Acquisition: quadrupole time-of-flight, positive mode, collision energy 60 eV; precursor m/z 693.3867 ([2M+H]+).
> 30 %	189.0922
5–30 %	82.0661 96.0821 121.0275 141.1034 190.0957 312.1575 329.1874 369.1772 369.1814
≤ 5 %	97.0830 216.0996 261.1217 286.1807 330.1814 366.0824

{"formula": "C19H26N2O4", "fragments": "329.1874 C19H25N2O3+, 312.1575 C19H22NO3+, 286.1807 C18H24NO2+, 189.0922 C12H13O2+, 141.1034 C7H13N2O+, 121.0275 C7H5O2+, 96.0821 C6H10N+, 82.0661 C5H8N+", "name": "2-{1-[3-(cyclopentyloxy)benzoyl]-3-hydroxypiperidin-3-yl}acetamide", "smiles": "NC(=O)CC1(O)CCCN(C(=O)c2cccc(OC3CCCC3)c2)C1"}
